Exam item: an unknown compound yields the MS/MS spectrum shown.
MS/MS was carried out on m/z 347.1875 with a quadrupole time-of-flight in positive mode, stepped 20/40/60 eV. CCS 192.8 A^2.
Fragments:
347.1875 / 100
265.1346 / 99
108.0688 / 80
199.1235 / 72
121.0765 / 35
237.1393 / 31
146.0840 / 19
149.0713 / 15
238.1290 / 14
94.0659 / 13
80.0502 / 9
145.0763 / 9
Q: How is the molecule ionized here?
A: [M+H]+
Q: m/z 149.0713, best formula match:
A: C8H9N2O+
Q: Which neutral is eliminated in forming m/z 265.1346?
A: C4H6N2
Q: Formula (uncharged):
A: C21H22N4O
Q: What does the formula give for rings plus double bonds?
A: 13
Q: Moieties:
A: amide; benzene ring; pyridine; pyrazole
Q: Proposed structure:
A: N(C(=O)C1CC1c1cnn(C)c1)c1cc(CCc2ccccc2)ccn1
